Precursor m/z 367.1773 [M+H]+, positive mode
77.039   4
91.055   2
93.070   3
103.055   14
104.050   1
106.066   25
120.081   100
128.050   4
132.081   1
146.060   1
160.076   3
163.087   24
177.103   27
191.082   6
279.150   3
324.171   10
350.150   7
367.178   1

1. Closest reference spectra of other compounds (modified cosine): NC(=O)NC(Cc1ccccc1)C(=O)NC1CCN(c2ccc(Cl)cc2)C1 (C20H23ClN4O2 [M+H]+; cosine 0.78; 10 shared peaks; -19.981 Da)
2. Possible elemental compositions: C17H29ClF2N2S (-2.1 ppm), C20H22N4O3 (+2.3 ppm), C12H23F5N4O3 (+2.7 ppm), C16H28ClFN2O4 (-5.8 ppm), C10H23ClF4N8 (+8.2 ppm); 62 CHNOPSFCl formulas within 10 ppm
3. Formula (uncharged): C20H22N4O3
4. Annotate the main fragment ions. 177.103 C10H13N2O+; 163.087 C9H11N2O+; 120.081 C8H10N+; 106.066 C7H8N+; 103.055 C8H7+
5. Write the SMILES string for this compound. NC(=O)NC(Cc1ccccc1)C(=O)NC1CCN(c2ccccc2)C1=O
6. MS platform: Bruker timsTOF Pro 2
7. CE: stepped 20/40/60 eV
8. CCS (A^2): 255.4
